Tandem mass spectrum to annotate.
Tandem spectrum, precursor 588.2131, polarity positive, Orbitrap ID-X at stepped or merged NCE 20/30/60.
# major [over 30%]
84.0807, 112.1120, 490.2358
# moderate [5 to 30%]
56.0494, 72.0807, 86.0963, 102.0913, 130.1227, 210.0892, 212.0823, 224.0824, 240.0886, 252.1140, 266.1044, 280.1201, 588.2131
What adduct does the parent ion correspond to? [M+H]+
Which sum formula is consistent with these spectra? C26H31FN7O6P
Best-matching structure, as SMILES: CCN(CCCOc1ccc2c(Nc3cc(CC(=O)Nc4cccc(F)c4)[nH]n3)ncnc2c1)CCOP(=O)(O)O
What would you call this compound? Barasertib
